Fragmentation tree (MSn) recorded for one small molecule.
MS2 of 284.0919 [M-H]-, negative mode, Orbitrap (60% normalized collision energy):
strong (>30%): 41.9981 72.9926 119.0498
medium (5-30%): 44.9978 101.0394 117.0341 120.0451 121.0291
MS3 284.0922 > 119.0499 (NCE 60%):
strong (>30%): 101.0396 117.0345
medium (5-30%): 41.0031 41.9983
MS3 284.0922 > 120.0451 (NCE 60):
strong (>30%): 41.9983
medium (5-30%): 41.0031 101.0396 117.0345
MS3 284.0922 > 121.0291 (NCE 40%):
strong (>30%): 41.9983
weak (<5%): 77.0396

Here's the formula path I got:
C16H14NO4- -(C8H7NO3)-> C8H7O-
C16H14NO4- -(C9H8O3)-> C7H6NO-
- Suggest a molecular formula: C16H15NO4
- Molecular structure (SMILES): O=C(NC(c1ccccc1)C(O)C(=O)O)c1ccccc1
- Exam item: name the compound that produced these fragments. N-Benzoyl-(2R,3S)-3-phenylisoserine
